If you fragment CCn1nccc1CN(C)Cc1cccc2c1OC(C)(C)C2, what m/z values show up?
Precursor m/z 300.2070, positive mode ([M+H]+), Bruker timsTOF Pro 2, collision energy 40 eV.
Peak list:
91.0549,16  105.0705,6  109.0766,2  119.0496,71  133.0652,4
133.1018,4  143.0861,3  161.0968,100
Collision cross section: 171.2
